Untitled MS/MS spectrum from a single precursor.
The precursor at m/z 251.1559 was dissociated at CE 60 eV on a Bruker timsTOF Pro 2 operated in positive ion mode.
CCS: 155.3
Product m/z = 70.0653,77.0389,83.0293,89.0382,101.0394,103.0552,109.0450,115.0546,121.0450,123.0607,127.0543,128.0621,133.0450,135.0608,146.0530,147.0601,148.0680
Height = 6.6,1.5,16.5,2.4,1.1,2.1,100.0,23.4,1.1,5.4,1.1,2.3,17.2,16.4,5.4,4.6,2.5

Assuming [M+H]+, subtracting the adduct gives 251.1559 - 1.0073 = 250.1486 Da for the neutral.
Q: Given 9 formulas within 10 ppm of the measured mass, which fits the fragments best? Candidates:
C14H19FN2O +1.9 ppm, 94%
C11H20F2N2O2 -2.6 ppm, 4%
C17H18N2 +6.5 ppm, 17%
C14H22N2S -7.0 ppm, 16%
C7H16F2N8 +8.1 ppm, 47%
Fragment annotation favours C14H19FN2O, with a +1.9 ppm error and RDBE of 6.
Product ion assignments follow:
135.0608 C9H8F+, loss of C5H12N2O
133.0450 C9H6F+, loss of C5H14N2O
115.0546 C9H7+, loss of C5H13FN2O
109.0450 C7H6F+, loss of C7H14N2O; fluorobenzyl
70.0653 C4H8N+, loss of C10H12FNO; pyrrolinium (proline/pyrrolidine immonium)
Q: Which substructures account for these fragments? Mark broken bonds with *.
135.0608 *CC(*)Cc1cccc(F)c1
133.0450 *CC(*)Cc1cccc(F)c1
109.0450 *Cc1cccc(F)c1
70.0653 *C1CCCN1*
It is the C14H19FN2O compound drawn as NCCC(=O)N1CCCC1Cc1cccc(F)c1.
